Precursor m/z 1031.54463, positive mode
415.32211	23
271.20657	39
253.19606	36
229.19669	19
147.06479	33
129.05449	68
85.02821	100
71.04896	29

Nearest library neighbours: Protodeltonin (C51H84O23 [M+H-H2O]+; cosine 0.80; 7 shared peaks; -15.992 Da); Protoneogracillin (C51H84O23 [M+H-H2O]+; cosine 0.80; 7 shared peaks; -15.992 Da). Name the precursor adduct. [M+H]+. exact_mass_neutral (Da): 1030.5349. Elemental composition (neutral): C51H82O21. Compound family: Steroidal glycosides. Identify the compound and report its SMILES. CC1=C(CCC(C)COC2OC(CO)C(O)C(O)C2O)OC2CC3C4CC=C5CC(OC6OC(CO)C(OC7OC(C)C(O)C(O)C7O)C(O)C6OC6OC(C)C(O)C(O)C6O)CCC5(C)C4CCC3(C)C12. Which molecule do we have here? Pseudoprotodioscin. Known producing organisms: Smilax china, Dioscorea panthaica and 9 more. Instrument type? Orbitrap ID-X. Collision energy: NCE 20.
